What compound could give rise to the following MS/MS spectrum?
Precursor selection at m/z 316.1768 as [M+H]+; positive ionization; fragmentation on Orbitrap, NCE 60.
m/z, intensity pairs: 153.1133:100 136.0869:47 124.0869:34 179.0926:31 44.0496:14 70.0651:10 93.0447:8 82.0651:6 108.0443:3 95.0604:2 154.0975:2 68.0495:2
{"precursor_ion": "C16H22N5O2+", "fragments": "179.0926 C8H11N4O+, 153.1133 C7H13N4+, 136.0869 C7H10N3+, 124.0869 C6H10N3+, 93.0447 C5H5N2+, 82.0651 C5H8N+, 44.0496 C2H6N+", "formula": "C16H21N5O2", "smiles": "CCOc1ccc(NC(=O)NCc2nccc(N(C)C)n2)cc1"}
